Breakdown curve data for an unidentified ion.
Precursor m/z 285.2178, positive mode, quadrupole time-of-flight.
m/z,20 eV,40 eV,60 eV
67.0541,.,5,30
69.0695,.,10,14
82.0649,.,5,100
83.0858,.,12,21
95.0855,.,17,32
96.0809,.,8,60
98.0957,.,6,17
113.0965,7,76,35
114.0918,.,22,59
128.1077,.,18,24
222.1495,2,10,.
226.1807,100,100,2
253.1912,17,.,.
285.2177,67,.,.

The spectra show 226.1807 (C13H24NO2+) as the strongest signal at low energy, with 82.0649 (C5H8N+) taking its place at high energy.
Adduct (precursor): [M+H]+. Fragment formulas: 253.1912 C14H25N2O2+; 226.1807 C13H24NO2+; 128.1077 C7H14NO+; 114.0918 C6H12NO+; 113.0965 C7H13O+; 98.0957 C6H12N+; 96.0809 C6H10N+; 95.0855 C7H11+. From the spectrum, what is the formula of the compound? C15H28N2O3. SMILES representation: CNC(=O)C1(COC)CCCN1CCC1CCOCC1.
